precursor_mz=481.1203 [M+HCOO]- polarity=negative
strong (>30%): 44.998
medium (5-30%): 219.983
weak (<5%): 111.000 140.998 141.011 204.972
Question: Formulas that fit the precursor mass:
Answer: C25H19F3N2S (0.0 ppm), C21H25ClN2O4S (-0.6 ppm), C12H27ClFN6O4PS (-0.8 ppm), C16H25ClF4N2O3S (+2.4 ppm), C14H31Cl2N4O3PS (-2.4 ppm); 133 CHNOPSFCl formulas within 5 ppm
Question: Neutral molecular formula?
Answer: C21H25ClN2O4S
Question: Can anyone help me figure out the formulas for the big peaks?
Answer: 219.983 C7H7ClNO3S-
Question: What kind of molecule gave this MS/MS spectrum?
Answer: Benzenoids / Benzene and substituted derivatives
Question: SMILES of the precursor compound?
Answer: COc1ccc(Cl)cc1S(=O)(=O)N1CCC(C(=O)NCCc2ccccc2)CC1
Question: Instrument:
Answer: Orbitrap ID-X
Question: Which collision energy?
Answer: NCE 60%
